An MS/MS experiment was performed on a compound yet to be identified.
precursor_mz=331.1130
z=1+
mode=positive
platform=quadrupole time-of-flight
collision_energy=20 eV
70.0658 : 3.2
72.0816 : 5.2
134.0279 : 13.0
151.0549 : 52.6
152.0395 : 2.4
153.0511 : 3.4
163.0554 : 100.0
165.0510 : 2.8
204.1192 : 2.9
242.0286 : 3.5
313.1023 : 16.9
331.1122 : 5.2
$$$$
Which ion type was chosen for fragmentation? [M+H]+. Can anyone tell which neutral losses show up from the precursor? H2O (water) to 313.1023. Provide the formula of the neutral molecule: C14H19FN2O4S. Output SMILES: O=C(O)C(CNS(=O)(=O)N1CCCC1)Cc1cccc(F)c1.
